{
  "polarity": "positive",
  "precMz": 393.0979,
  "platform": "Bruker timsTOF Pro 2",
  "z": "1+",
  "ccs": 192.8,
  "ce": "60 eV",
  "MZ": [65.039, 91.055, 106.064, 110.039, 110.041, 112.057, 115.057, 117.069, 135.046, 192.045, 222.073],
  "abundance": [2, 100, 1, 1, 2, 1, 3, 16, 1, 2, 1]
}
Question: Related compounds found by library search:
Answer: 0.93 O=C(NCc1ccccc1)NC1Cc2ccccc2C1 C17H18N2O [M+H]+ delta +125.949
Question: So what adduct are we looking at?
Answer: [M+Na]+
Question: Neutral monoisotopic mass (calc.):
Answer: 370.1084
Question: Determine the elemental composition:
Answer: C20H19ClN2O3
Question: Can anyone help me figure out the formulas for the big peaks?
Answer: 117.069 C9H9+; 91.055 C7H7+
Question: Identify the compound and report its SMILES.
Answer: O=c1ccc(-c2ccccc2)nn1CC(O)COCc1ccccc1Cl
Question: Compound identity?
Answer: 2-{3-[(2-chlorophenyl)methoxy]-2-hydroxypropyl}-6-phenyl-2,3-dihydropyridazin-3-one
